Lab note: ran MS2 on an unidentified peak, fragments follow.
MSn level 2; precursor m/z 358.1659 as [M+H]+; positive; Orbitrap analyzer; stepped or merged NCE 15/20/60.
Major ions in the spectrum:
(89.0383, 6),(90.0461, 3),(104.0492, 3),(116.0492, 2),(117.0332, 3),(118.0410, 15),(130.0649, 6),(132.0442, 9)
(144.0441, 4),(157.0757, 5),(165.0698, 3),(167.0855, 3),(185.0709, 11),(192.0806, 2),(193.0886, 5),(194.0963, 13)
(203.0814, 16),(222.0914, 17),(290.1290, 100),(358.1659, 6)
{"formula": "C21H19N5O", "smiles": "O=C(Nc1ccc(Cn2ccnc2)cc1)c1cccc(Cn2ccnc2)c1"}
